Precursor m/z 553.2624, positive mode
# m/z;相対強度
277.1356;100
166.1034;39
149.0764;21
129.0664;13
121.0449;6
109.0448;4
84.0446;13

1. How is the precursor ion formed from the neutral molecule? [2M+H]+
2. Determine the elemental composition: C15H17FN2O2
3. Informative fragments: 109.0448 = fluorobenzyl
4. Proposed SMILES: O=C1CCC(C(=O)NCC2(c3ccc(F)cc3)CC2)N1
5. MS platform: Bruker timsTOF Pro 2
6. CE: stepped 20/40/60 eV
7. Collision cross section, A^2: 226.9
